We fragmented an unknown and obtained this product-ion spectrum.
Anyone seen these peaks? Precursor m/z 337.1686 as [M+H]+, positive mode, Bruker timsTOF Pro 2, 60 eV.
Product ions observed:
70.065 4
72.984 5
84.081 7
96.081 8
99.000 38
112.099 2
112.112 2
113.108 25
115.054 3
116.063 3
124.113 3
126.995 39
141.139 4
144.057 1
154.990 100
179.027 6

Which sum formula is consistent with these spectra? C18H25ClN2O2. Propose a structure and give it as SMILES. CC(C)Oc1ccc(Cl)cc1C(=O)N1CCC(N2CCCC2)C1.
